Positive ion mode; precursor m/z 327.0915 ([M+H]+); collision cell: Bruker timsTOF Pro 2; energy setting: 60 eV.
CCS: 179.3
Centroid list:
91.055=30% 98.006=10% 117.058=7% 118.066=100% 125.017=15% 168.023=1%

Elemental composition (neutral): C16H14N4O2S. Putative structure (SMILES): CC(=O)N1c2ccccc2CC1c1nc(Cc2cncs2)no1.
